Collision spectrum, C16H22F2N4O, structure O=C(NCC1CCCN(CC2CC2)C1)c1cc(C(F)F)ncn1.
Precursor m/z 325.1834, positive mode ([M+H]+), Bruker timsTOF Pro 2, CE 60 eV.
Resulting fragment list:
77.0391; 4 | 79.0548; 10 | 81.0585; 4 | 81.0702; 11 | 82.0658; 5 | 84.0824; 4 | 96.0815; 23 | 98.0969; 13 | 109.0209; 14 | 110.0973; 5 | 129.0267; 100 | 131.0423; 9 | 153.1029; 6 | 157.0216; 9 | 159.0375; 8 | 172.0684; 3
Collision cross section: 181.7
